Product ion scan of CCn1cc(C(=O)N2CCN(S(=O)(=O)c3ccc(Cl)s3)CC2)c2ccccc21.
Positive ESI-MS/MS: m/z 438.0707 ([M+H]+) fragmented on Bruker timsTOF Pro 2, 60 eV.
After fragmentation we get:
# m/z,intensidade,atribuição
89.0387,2,
116.0496,13,C8H6N+
129.0578,4,C9H7N+
143.0732,3,C10H9N+
144.0449,45,C9H6NO+
144.0813,6,C10H10N+
144.9511,2,
157.0528,6,
172.0763,100,C11H10NO+
